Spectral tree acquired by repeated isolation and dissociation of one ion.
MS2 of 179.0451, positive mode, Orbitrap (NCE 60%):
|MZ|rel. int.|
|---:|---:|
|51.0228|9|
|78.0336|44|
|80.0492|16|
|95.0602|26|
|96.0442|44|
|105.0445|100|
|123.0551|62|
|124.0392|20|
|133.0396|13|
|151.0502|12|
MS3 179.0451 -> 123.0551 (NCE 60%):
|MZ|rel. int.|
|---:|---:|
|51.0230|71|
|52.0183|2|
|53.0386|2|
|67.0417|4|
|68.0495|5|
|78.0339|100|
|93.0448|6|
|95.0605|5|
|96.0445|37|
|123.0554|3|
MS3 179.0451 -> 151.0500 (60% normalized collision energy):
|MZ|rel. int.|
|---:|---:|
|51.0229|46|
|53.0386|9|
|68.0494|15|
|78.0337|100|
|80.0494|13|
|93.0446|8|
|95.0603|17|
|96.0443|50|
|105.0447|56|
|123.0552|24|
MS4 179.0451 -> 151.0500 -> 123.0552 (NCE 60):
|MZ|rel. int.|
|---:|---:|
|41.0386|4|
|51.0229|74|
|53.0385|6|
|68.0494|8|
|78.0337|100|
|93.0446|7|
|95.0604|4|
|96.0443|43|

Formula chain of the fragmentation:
C8H7N2O3+ -(C2O2)-> C6H7N2O+
C8H7N2O3+ -(CO)-> C7H7N2O2+ -(CO)-> C6H7N2O+
ADDUCT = [M+H]+
FORMULA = C8H6N2O3
SMILES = O=C(O)c1ccnc2c1CC(=O)N2
